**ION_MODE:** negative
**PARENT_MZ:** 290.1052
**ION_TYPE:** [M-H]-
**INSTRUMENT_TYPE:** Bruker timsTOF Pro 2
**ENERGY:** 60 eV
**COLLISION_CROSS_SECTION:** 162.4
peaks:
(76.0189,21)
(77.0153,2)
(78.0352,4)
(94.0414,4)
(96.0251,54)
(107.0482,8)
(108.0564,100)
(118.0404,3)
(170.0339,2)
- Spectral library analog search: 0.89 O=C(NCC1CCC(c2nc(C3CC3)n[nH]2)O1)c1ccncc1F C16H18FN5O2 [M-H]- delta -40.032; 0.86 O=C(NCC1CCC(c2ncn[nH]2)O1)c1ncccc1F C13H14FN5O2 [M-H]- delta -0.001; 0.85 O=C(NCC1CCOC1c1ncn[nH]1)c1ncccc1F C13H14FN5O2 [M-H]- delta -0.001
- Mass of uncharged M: 291.1132
- Deduce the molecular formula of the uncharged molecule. C13H14FN5O2
- Peak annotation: 108.0564 C5H6N3-; 96.0251 C5H3FN-; 76.0189 C5H2N-
- 2D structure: O=C(NCC1CCC(c2ncn[nH]2)O1)c1ccncc1F
